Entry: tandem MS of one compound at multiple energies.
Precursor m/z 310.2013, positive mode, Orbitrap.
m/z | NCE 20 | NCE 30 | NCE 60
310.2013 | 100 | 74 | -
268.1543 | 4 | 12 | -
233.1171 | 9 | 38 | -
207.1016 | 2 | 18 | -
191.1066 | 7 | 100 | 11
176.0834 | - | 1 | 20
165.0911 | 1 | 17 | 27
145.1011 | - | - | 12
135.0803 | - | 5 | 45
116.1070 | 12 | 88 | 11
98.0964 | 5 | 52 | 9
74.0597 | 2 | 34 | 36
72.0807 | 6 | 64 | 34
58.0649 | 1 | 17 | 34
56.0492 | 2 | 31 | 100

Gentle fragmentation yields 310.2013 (C17H28NO4+) as the main ion, while stronger fragmentation makes 56.0492 (C3H6N+) the main ion.
adduct: [M+H]+
fragments: 268.1543 C14H22NO4+, 233.1171 C14H17O3+, 207.1016 C12H15O3+, 191.1066 C12H15O2+, 176.0834 C11H12O2+, 165.0911 C10H13O2+, 145.1011 C11H13+, 135.0803 C9H11O+
formula: C17H27NO4
name: Metipranolol
smiles: C(C)(=O)Oc1c(C)cc(OCC(O)CNC(C)C)c(C)c1C
